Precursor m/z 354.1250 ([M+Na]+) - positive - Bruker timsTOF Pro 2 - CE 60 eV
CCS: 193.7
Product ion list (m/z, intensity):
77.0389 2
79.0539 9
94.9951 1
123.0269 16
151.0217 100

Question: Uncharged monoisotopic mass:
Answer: 331.1354
Question: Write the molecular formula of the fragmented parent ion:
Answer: C17H21N3NaO2S+
Question: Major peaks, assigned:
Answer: 151.0217 C8H7OS+; 123.0269 C7H7S+
Question: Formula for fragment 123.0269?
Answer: C7H7S+
Question: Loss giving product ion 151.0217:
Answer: C9H14N3NaO
Question: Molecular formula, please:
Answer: C17H21N3O2S
Question: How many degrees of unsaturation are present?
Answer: 9
Question: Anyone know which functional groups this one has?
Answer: amide, pyrrolidine, thiophene
Question: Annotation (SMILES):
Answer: CC(C)c1nc(C2CCCN2C(=O)c2cc3c(s2)CCC3)no1
Question: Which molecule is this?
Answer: 3-(1-{4H,5H,6H-cyclopenta[b]thiophene-2-carbonyl}pyrrolidin-2-yl)-5-(propan-2-yl)-1,2,4-oxadiazole
